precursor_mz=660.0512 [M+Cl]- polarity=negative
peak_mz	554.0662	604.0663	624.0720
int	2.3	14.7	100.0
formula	C26H17ClF9N3O3
groups	amide, benzene ring, trifluoromethyl, aryl chloride
smiles	O=C(CNC(=O)c1ccc(C2=NOC(c3cc(Cl)cc(C(F)(F)F)c3)(C(F)(F)F)C2)c2ccccc12)NCC(F)(F)F
name	Afoxolaner
instrument	Orbitrap ID-X
collision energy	20% (normalized)
